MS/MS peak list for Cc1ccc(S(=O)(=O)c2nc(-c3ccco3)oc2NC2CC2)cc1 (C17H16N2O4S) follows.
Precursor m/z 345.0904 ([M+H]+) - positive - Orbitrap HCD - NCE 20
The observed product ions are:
95.012  19
123.026  9
139.021  100
161.034  6
189.066  23
190.073  34
196.075  8
345.090  7
